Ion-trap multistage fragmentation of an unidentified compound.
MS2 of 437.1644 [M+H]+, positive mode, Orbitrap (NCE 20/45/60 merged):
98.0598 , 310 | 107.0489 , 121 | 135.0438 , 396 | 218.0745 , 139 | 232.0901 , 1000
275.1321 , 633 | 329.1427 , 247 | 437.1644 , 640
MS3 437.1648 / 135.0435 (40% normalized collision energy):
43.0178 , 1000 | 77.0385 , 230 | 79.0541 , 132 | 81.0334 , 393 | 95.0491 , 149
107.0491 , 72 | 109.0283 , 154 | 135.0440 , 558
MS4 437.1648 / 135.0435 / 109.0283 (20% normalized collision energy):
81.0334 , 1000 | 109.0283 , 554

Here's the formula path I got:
C23H25N4O3S+, minus C15H18N4OS gives C8H7O2+, minus C2H2 gives C6H5O2+
formula	C23H24N4O3S
smiles	CCc1csc(-c2ccc(N3CCN(C(=O)C4COc5ccccc5O4)CC3)nc2)n1
name	1-(2,3-DIHYDRO-1,4-BENZODIOXINE-2-CARBONYL)-4-[5-(4-ETHYL-1,3-THIAZOL-2-YL)PYRIDIN-2-YL]PIPERAZINE
